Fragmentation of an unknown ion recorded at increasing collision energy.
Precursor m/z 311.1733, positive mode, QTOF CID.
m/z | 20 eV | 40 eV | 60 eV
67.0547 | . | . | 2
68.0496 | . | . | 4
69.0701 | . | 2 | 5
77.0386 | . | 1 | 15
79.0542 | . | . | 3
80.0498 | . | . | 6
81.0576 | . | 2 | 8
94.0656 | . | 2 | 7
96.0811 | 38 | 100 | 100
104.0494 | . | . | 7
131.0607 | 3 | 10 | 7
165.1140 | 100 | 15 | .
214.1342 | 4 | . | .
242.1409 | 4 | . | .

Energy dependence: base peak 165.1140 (C8H13N4+) at low CE -> 96.0811 (C6H10N+) at high CE.
Precursor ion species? [M+H]+. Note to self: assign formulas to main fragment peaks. 165.1140 C8H13N4+; 96.0811 C6H10N+; 77.0386 C6H5+. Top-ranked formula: C15H18N8. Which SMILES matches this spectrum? c1ccc(-n2nnnc2CN2CCCC2Cn2cncn2)cc1.
